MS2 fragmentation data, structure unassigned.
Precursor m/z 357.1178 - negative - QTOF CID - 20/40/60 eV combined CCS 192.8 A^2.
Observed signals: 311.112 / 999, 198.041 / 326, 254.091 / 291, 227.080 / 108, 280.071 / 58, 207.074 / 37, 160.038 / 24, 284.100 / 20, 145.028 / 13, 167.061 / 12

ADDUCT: [M+HCOO]-
FORMULA: C14H15F3N4O
SMILES: CCc1c(NC(=O)NC)cnn1-c1cccc(C(F)(F)F)c1
